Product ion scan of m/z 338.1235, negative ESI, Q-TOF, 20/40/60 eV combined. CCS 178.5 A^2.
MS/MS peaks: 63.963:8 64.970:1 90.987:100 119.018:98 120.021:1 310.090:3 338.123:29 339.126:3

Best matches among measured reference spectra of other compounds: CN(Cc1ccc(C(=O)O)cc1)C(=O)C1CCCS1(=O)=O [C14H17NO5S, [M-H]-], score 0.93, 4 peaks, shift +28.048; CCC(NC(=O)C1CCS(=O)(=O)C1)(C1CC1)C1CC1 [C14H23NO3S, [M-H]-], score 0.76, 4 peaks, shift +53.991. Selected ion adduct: [M-H]-. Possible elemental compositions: C17H22FNO3S (+1.0 ppm), C16H21NO7 (-3.0 ppm), C15H19F2N5S (-6.3 ppm), C15H22ClN5S (+6.9 ppm); 50 CHNOPSFCl formulas within 10 ppm. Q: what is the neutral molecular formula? C17H22FNO3S. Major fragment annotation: 119.018 C4H7O2S-, 90.987 C2H3O2S-, 63.963 O2S-. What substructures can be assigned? amide, sulfone, benzene ring, aryl fluoride. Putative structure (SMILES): O=C(NCC1(c2ccc(F)cc2)CCCC1)C1CCCS1(=O)=O. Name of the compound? N-{[1-(4-fluorophenyl)cyclopentyl]methyl}-1,1-dioxo-1lambda6-thiolane-2-carboxamide.
